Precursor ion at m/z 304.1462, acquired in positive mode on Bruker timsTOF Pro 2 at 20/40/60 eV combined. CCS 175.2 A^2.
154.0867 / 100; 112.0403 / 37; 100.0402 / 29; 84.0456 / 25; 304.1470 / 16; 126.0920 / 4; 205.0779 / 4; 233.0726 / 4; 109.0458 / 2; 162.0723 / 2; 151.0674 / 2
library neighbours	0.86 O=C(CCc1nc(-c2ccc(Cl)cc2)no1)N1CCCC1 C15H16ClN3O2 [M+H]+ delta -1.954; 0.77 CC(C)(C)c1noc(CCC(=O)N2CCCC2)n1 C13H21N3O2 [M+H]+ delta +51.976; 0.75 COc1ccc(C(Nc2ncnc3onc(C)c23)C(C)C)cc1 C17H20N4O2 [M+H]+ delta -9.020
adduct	[M+H]+
neutral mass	303.1383
formula	C16H18FN3O2
groups	amide; benzene ring; aryl fluoride
smiles	c1cc(-c2noc(CCC(=O)N3CC(C)C3)n2)cc(C)c1F
